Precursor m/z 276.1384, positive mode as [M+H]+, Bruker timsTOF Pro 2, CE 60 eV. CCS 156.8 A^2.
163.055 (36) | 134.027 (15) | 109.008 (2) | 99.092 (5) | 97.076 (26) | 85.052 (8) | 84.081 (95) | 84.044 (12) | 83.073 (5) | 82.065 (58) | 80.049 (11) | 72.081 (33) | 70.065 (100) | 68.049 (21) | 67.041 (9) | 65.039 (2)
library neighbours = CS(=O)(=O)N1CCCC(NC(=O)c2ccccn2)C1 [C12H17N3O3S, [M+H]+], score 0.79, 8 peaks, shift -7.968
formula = C11H21N3O3S
smiles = CC(=O)NC1CCCN(S(=O)(=O)N2CCCC2)C1
